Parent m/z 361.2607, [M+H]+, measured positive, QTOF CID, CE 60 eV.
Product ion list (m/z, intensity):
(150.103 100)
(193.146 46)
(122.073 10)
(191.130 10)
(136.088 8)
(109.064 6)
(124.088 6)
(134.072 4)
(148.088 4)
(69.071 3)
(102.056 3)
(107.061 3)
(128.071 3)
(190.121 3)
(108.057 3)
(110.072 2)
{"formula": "C20H32N4O2", "smiles": "CCC1CCCCC1OCC(=O)N1CCN(c2cc(C3CC3)n[nH]2)CC1"}
